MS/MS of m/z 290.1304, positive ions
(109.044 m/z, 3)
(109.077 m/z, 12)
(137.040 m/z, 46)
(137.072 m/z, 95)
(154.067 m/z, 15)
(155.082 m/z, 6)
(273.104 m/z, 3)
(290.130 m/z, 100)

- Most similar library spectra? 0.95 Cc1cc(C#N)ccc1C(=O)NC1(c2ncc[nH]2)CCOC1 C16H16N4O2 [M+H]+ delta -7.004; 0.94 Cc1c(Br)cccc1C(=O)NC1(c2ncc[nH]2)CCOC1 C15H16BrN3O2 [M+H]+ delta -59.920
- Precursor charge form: [M+H]+
- Give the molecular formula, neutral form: C15H16FN3O2
- Formula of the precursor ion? C15H17FN3O2+
- Write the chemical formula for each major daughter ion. 273.104 C15H14FN2O2+, 154.067 C8H9FNO+, 137.040 C8H6FO+
- Which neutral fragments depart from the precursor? H3N (ammonia) to 273.104
- Diagnostic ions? 109.044 = fluorobenzyl
- Groups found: amide; benzene ring; imidazole; aryl fluoride
- Best-matching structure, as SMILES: Cc1c(F)cccc1C(=O)NC1(c2ncc[nH]2)CCOC1
- MS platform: Bruker timsTOF Pro 2
- CE: 20 eV
- Collision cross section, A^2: 166.0
